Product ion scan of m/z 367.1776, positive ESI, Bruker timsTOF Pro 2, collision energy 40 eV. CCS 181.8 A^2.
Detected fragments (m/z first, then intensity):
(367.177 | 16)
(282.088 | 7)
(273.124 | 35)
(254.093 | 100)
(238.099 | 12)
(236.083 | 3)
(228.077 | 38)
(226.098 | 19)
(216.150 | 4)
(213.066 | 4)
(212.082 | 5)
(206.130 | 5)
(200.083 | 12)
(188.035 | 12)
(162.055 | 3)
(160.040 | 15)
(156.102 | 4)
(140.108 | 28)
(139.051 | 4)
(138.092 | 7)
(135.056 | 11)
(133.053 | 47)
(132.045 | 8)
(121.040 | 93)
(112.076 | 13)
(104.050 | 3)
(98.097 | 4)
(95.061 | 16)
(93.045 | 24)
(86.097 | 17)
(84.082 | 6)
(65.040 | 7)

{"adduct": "[M+H-H2O]+", "formula": "C20H24N4O4", "groups": "amide; benzene ring; morpholine; pyrazole", "smiles": "O=C(Nc1ccn(CC(=O)N2CCOCC2)n1)c1ccccc1OC1CCC1"}
